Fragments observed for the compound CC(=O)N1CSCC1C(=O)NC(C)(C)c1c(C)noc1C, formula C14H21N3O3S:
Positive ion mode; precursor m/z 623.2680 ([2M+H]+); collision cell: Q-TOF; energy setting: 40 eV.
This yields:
• mz:130.032 y:0.063
• mz:138.092 y:1.000
• mz:139.091 y:0.029
• mz:158.028 y:0.277
• mz:175.053 y:0.098
